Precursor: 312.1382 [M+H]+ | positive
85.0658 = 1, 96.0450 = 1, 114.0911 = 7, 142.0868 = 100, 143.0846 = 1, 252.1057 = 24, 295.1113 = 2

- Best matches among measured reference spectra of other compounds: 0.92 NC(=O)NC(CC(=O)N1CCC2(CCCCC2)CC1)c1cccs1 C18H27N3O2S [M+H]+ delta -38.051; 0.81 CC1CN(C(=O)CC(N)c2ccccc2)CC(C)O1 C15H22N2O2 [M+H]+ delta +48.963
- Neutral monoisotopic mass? 311.1304
- Molecular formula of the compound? C14H21N3O3S
- Fragment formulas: 252.1057 C13H18NO2S+; 142.0868 C7H12NO2+; 114.0911 C6H12NO+
- Unsaturation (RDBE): 6
- Identify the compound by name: [3-(3-ethyl-4-hydroxypyrrolidin-1-yl)-3-oxo-1-(thiophen-2-yl)propyl]urea
- Structural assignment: CCC1CN(C(=O)CC(NC(N)=O)c2cccs2)CC1O
- Which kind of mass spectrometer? Bruker timsTOF Pro 2
- Energy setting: 20 eV
- CCS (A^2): 174.9
